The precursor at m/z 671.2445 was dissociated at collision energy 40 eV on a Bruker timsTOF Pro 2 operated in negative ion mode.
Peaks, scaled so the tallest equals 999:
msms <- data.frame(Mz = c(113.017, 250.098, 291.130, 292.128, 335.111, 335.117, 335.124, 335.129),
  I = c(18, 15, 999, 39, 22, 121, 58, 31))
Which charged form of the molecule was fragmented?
[2M-H]-
Write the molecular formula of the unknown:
C15H20N4O3S
Can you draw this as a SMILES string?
Cc1nn(C)c(C)c1CC(C)C(=O)NCc1nc(C(=O)O)cs1
